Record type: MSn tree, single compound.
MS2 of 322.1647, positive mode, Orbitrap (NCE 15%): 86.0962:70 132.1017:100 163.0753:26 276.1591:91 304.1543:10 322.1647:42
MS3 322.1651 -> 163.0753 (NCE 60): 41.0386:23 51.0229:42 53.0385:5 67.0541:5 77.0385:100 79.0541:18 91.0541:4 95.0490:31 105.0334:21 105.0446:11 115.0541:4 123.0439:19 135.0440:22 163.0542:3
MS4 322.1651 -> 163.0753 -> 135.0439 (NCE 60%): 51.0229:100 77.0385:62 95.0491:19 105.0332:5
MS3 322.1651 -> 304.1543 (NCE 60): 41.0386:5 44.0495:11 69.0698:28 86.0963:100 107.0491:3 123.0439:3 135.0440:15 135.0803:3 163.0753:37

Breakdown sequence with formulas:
C17H24NO5+ -(C7H13NO3)-> C10H11O2+ -(C2H4)-> C8H7O2+
C17H24NO5+ -(H2O)-> C17H22NO4+
Adduct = [M+H]+
Formula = C17H23NO5
Class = Organic acids and derivatives / Carboxylic acids and derivatives
Smiles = CCC(C)C(NC(=O)Cc1ccc2c(c1)OCCCO2)C(=O)O
